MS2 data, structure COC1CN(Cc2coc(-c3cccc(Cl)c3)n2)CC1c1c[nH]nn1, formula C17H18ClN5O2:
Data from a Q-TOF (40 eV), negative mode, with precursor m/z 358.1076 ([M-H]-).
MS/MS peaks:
133.052 999
165.078 908
135.067 815
358.108 758
219.033 425
104.038 406
167.093 324
107.026 213
108.056 168
326.082 158
107.049 146
109.028 133
205.016 116
91.030 107
149.047 89
178.006 86
CCS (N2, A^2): 194.8
